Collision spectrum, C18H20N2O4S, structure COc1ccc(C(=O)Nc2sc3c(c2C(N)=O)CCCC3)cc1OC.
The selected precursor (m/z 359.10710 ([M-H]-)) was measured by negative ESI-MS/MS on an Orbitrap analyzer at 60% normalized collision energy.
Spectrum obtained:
LARGE (30-100%): m/z 151.04601 [C8H9NS-]
MEDIUM (5-30%): m/z 41.99813 [CNO-],125.04283,150.00180 [C7H4NOS-],150.03821 [C8H8NS-],159.05633,178.03314 [C9H8NOS-],283.05472 [C15H11N2O2S-]
